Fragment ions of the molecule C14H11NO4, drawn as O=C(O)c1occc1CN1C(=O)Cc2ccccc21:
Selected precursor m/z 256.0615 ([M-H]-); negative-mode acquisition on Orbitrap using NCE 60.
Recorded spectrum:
| ProductMz | Relative | Annotation |
| :--- | :--- | :--- |
| 41.0029 | 2 | C2HO- |
| 116.0502 | 7 | C8H6N- |
| 131.0373 | 46 | C8H5NO- |
| 132.0451 | 100 | C8H6NO- |
| 140.0503 | 3 | C10H6N- |
| 142.0659 | 5 | C10H8N- |
| 144.0451 | 4 | C9H6NO- |
| 156.0815 | 15 | C11H10N- |
| 166.0656 | 3 | C12H8N- |
| 182.0606 | 2 | C12H8NO- |
| 184.0764 | 18 | C12H10NO- |
